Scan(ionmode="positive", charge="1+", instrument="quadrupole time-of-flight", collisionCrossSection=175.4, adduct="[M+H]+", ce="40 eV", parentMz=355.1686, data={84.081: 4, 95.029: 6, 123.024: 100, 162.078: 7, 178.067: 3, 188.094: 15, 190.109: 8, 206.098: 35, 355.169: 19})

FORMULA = C18H19FN6O
SMILES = Cc1cc(N2CCCN(C(=O)c3cccc(F)c3)CC2)n2ncnc2n1
